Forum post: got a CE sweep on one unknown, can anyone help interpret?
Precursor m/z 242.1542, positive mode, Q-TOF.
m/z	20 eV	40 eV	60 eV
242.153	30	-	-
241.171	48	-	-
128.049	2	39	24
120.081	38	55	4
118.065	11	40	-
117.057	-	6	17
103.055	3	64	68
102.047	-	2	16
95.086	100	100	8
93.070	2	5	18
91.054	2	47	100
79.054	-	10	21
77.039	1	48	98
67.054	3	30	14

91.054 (C7H7+) becomes the base peak at high energy, while 95.086 (C7H11+) holds that role at low energy.
What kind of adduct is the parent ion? [M+H-NH3]+
Fragment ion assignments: 128.049 C9H6N+; 120.081 C8H10N+; 118.065 C8H8N+; 117.057 C8H7N+; 103.055 C8H7+; 102.047 C8H6+; 95.086 C7H11+; 93.070 C7H9+
Proposed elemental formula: C16H22N2O
Give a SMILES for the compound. NC(CNC(=O)C1(C2CC2)CCC1)c1ccccc1
What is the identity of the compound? N-(2-amino-2-phenylethyl)-1-cyclopropylcyclobutane-1-carboxamide
